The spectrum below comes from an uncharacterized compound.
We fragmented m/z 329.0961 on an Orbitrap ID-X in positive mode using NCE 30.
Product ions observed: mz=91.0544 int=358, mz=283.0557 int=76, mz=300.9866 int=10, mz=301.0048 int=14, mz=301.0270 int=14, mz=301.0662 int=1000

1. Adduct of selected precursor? [M+H]+
2. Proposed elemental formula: C17H16N2O3S
3. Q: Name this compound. ethyl 3-benzyl-5-methyl-4-oxo-3,4-dihydrothieno[3,4-d]pyrimidine-7-carboxylate
4. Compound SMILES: CCOC(=O)c1sc(C)c2c(=O)n(Cc3ccccc3)cnc12
